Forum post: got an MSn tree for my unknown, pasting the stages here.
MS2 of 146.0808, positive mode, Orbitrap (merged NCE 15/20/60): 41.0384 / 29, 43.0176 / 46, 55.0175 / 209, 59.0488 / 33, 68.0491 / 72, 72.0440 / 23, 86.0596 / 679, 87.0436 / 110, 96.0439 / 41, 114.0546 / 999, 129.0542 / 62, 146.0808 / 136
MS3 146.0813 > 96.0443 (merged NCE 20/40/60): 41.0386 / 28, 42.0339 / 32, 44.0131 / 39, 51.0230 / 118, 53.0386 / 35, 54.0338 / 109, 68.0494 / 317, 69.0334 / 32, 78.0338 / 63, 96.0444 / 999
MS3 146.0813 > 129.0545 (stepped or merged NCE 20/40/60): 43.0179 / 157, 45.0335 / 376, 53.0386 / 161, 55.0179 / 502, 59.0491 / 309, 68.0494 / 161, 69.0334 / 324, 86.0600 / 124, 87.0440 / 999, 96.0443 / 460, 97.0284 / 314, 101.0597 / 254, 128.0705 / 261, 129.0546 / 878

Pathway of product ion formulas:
C6H12NO3+ -(CH6O2)-> C5H6NO+
C6H12NO3+ -(H3N)-> C6H9O3+
Ion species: [M+H]+
Formula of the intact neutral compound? C6H11NO3
Translate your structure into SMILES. COC(=O)CCC(=O)CN
Name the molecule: Methyl aminolevulinate
